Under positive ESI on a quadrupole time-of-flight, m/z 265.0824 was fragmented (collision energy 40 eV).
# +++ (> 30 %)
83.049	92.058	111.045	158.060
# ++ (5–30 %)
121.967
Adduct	[M+H]+
Formula	C12H12N2O5
Groups	carboxylic acid; amide; furan
Smiles	o1nc(C(=O)NCc2cc(C)c(C(=O)O)o2)cc1C
